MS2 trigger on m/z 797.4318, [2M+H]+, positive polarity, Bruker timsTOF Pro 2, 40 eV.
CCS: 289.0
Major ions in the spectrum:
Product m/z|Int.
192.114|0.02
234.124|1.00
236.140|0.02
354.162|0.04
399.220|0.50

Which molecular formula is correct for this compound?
C22H27FN4O2
Q: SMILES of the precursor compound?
CCN1C(=O)CCC(C(=O)N2CCc3cc(F)cc(C)c3C2)C1c1cnn(C)c1
